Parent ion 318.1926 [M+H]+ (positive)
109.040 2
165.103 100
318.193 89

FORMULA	C16H23N5O2
SMILES	Cc1noc(C2CCN(C(=O)c3cn(C)nc3C(C)(C)C)C2)n1
INSTRUMENT	Bruker timsTOF Pro 2
COLLISION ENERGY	20 eV
CCS	178.8
